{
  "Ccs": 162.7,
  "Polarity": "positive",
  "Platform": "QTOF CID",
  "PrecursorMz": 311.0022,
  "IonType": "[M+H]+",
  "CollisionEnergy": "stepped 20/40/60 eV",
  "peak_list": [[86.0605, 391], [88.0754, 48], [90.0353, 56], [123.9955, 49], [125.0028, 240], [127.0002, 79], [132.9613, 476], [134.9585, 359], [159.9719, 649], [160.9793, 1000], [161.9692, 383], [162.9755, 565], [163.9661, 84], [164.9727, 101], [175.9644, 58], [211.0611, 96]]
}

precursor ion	C10H13Cl2N2O3S+
formula	C10H12Cl2N2O3S
rdbe	5
groups	aniline nitrogen, sulfonamide, benzene ring, morpholine, aryl chloride
smiles	O=S(=O)(Nc1ccc(Cl)c(Cl)c1)N1CCOCC1
